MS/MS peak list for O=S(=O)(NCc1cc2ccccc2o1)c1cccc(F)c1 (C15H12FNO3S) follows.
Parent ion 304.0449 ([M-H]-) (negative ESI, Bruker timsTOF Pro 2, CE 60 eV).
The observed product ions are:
intense, 30-100%: 95.0310 [C6H4F-]; 117.0350 [C8H5O-]
moderate, 5-30%: 75.0245 [C6H3-]; 90.0348; 110.0413; 111.0254
faint, 0-5%: 79.9815 [H2NO2S-]; 174.0018 [C9H4NOS-]
